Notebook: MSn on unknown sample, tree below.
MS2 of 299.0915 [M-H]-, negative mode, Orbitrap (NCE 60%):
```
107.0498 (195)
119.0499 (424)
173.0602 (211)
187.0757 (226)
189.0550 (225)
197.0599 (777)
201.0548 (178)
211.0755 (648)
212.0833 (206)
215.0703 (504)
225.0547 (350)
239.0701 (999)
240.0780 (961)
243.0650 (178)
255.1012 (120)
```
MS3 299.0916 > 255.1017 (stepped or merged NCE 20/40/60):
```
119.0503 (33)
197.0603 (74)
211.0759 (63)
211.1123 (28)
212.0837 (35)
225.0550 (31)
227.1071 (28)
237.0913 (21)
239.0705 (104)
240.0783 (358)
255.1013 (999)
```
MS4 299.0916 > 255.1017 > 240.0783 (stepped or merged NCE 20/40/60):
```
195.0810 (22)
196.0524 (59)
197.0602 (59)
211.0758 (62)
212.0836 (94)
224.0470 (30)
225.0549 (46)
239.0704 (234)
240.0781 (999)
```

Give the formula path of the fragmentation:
C17H15O5- -(CO2)-> C16H15O3- -(CH3)-> C15H12O3-
Formula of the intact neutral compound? C17H16O5. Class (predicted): Depsides and depsidones. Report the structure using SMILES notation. Cc1cc(O)c(C)c2c1Oc1c(C)c(O)cc(C)c1C(=O)O2.
